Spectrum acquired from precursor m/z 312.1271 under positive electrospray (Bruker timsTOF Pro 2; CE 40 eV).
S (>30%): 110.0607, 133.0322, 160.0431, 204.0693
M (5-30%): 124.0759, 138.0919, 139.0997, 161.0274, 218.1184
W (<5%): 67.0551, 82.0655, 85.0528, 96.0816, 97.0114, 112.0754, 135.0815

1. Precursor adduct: [M+H]+
2. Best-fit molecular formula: C15H21NO4S
3. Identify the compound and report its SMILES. Cc1ccc(OCCNC(=O)CC2CCS(=O)(=O)C2)cc1
